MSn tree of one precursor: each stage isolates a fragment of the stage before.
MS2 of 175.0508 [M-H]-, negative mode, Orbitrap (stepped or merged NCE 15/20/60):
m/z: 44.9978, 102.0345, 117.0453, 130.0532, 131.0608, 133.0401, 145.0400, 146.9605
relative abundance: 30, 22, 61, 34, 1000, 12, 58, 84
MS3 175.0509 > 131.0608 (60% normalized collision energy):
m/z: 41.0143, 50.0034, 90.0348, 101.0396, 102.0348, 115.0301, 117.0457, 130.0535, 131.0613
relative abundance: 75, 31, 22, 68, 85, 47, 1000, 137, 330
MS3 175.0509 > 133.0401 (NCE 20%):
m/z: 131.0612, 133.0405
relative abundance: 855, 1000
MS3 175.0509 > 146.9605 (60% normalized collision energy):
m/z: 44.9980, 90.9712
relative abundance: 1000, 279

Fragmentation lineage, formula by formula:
C9H7N2O2- -(CO2)-> C8H7N2-
C9H7N2O2- -(C2H2O)-> C7H5N2O-
What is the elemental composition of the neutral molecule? C9H8N2O2. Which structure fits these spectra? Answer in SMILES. O=C(O)Cc1[nH]nc2ccccc12. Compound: 2-(1H-indazol-3-yl)acetic acid.
